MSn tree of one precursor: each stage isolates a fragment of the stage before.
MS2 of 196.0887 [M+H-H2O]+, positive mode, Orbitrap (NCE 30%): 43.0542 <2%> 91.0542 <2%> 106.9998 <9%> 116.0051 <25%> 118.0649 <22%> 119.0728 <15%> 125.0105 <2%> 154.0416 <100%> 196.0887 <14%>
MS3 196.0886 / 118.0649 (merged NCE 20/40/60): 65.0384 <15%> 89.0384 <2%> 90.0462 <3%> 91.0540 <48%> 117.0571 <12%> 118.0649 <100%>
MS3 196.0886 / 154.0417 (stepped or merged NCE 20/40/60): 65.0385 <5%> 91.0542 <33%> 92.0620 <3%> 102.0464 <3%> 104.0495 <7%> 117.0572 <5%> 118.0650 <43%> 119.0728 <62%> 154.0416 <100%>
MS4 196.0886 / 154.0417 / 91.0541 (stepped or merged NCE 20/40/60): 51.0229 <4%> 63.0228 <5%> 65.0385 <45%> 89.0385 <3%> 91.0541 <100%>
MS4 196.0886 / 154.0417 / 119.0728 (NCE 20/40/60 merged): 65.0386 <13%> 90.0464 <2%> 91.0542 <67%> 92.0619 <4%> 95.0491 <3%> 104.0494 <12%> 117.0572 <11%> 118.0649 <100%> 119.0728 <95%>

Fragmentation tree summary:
C11H15ClN+, minus C3H7Cl gives C8H8N+
C11H15ClN+, minus C3H6 gives C8H9ClN+, minus CH2ClN gives C7H7+
C11H15ClN+, minus C3H6 gives C8H9ClN+, minus Cl gives C8H9N+
{"formula": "C11H16ClNO", "class": "Halobenzenes", "smiles": "CC(C)NCC(O)c1ccccc1Cl", "name": "Clorprenaline"}
